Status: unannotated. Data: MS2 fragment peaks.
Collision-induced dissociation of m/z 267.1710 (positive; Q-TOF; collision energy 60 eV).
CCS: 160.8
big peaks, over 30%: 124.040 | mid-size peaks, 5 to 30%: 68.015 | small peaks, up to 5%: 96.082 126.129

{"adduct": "[M+H]+", "formula": "C14H22N2O3", "smiles": "C1N(C(=O)c2ncoc2CC)CCC1(CO)CCC"}
